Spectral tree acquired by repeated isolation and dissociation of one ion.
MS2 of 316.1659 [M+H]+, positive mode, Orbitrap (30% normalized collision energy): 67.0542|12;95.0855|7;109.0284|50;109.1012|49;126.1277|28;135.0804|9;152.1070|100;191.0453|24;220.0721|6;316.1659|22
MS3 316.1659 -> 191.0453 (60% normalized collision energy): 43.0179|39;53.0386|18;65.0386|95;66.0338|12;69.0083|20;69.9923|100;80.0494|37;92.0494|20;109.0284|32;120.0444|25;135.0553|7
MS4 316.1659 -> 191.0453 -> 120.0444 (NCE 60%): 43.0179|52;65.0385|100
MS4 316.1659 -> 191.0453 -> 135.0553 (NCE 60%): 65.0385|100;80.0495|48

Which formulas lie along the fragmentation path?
C17H22N3O3+ -(C8H15N)-> C9H7N2O3+ -(C2HNO2)-> C7H6NO+
C17H22N3O3+ -(C8H15N)-> C9H7N2O3+ -(C2O2)-> C7H7N2O+
Which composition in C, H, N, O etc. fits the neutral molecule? C17H21N3O3. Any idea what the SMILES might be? Cc1occc1-c1cc(NC(=O)N2CC3CCCCC3C2)no1.
